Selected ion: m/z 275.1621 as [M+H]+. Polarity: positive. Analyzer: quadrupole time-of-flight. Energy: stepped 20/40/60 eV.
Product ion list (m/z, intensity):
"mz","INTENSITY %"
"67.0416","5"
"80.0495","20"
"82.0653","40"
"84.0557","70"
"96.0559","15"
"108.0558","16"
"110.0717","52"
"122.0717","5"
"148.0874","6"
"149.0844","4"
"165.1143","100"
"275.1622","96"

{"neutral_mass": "274.1542", "fragments": "165.1143 C8H13N4+; 110.0717 C5H8N3+; 84.0557 C3H6N3+; 82.0653 C5H8N+; 80.0495 C5H6N+", "formula": "C13H18N6O", "groups": "tertiary amine, aniline nitrogen, piperazine, imidazole", "smiles": "c1c[nH]c(N2CCN(Cc3noc(C4CC4)n3)CC2)n1"}
